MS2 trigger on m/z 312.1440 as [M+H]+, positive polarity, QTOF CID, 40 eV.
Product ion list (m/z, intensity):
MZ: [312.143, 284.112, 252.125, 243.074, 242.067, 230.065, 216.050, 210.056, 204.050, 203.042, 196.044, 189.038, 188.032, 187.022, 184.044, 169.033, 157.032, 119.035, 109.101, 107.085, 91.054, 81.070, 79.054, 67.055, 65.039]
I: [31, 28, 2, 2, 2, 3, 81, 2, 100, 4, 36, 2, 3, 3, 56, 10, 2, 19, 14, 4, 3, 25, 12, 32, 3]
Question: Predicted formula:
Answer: C14H16F3N5
Question: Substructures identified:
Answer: aniline nitrogen; pyrrolidine; imidazole; pyrimidine; trifluoromethyl
Question: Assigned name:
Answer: 6-(2-cyclobutylpyrrolidin-1-yl)-2-(trifluoromethyl)-9H-purine
Question: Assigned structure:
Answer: FC(F)(F)c1nc(N2CCCC2C2CCC2)c2nc[nH]c2n1
